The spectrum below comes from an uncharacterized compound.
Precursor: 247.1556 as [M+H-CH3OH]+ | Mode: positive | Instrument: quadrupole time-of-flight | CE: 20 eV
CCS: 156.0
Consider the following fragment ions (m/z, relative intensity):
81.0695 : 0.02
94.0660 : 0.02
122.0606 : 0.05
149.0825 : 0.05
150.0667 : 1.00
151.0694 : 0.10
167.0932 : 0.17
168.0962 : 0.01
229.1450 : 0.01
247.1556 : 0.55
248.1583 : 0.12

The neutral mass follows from [M+H-CH3OH]+ as 247.1556 + 31.0189 = 278.1745 Da.
8 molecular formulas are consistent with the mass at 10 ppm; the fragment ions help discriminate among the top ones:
C14H22N4O2 +0.9 ppm, 85%
C12H27N2O3P -5.0 ppm, 82%
C13H27ClN2O2 -5.6 ppm, 81%
C13H26O6 +5.8 ppm, 17%
On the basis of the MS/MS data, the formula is C14H22N4O2 (+0.9 ppm; 6 rings and double bonds).
Fragment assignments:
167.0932 C7H11N4O+, loss of C6H8
150.0667 C7H8N3O+, loss of C6H11N
149.0825 C7H9N4+, loss of C6H10O
122.0606 C7H8NO+, loss of C6H11N3
Fragment-to-structure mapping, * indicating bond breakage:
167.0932 *NC(=O)c1ccc(N(C)C)nn1
150.0667 *C(=O)c1ccc(N(C)C)nn1
122.0606 *C(=O)NC(C)C1(*)CCC1
Correct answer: COC1(C(C)NC(=O)c2ccc(N(C)C)nn2)CCC1 with formula C14H22N4O2
